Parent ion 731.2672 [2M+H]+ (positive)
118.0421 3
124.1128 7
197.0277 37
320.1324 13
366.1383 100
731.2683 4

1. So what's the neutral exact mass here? 365.1297
2. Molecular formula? C18H23NO5S
3. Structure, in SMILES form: CS(=O)(=O)Cc1ccc(C(=O)N2C(C(=O)O)CC3CCCCC32)cc1
4. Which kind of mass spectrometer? Bruker timsTOF Pro 2
5. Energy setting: stepped 20/40/60 eV
6. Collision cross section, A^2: 267.2
